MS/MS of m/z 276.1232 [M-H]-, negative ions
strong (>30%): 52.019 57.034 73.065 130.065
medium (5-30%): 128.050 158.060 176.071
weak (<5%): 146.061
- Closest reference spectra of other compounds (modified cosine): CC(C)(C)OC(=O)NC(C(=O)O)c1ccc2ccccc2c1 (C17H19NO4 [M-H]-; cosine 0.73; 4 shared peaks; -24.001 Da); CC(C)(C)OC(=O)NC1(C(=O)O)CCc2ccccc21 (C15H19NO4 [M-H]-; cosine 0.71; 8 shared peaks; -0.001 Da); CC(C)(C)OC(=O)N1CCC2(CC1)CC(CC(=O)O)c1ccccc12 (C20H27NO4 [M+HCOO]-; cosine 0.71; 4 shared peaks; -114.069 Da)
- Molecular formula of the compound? C15H19NO4
- Calculated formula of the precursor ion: C15H18NO4-
- What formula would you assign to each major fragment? 176.071 C10H10NO2-; 146.061 C9H8NO-; 130.065 C9H8N-; 128.050 C9H6N-; 73.065 C4H9O-; 57.034 C3H5O-; 52.019 C3H2N-
- SMILES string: CC(C)(C)OC(=O)N1c2ccccc2CCC1C(=O)O
- Instrument: Orbitrap ID-X
- CE: NCE 60
